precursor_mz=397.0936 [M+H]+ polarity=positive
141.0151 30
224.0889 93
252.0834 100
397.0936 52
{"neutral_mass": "396.0852", "candidate_formulas": "C13H24Cl2F2N2O3S (+2.6 ppm), C19H16ClF3N2O2 (+2.7 ppm), C20H22Cl2O4 (-8.1 ppm); 211 CHNOPSFCl formulas within 10 ppm", "formula": "C19H16ClF3N2O2", "fragments": "252.0834 C13H12F2NO2+, 141.0151 C7H3F2O+", "smiles": "O=C(Nc1ccc(F)cc1Cl)C1CCN(C(=O)c2ccc(F)cc2F)CC1", "name": "N-(2-chloro-4-fluorophenyl)-1-(2,4-difluorobenzoyl)piperidine-4-carboxamide", "instrument": "Bruker timsTOF Pro 2", "collision_energy": "20 eV", "ccs": "188.4"}
